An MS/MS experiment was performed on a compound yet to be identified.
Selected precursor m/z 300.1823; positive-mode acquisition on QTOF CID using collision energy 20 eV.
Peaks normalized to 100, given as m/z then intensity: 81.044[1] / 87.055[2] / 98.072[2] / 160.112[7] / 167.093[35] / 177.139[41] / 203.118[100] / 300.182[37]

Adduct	[M+H]+
Formula	C16H21N5O
Smiles	O=C(NCCN1CCc2ccccc2C1)NCc1cc[nH]n1
Name	3-[(1H-pyrazol-3-yl)methyl]-1-[2-(1,2,3,4-tetrahydroisoquinolin-2-yl)ethyl]urea
